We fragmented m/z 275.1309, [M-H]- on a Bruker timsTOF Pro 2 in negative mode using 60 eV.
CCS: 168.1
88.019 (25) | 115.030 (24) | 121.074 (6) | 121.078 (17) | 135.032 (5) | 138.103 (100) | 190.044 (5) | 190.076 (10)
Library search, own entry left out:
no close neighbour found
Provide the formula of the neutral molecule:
C14H17FN4O
Please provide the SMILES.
NC1CCC(CNc2nc(-c3ccc(F)cc3)no2)C1
